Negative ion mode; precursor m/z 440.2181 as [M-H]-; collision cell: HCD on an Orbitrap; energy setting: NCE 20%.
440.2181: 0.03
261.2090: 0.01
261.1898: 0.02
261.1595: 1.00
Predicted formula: C24H31N3O5. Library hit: N1-(3,5-DIMETHOXYPHENYL)-N3-[(3-METHOXYPHENYL)METHYL]-3-METHYLPIPERIDINE-1,3-DICARBOXAMIDE. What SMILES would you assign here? COc1cccc(CNC(=O)C2(C)CCCN(C(=O)Nc3cc(OC)cc(OC)c3)C2)c1.
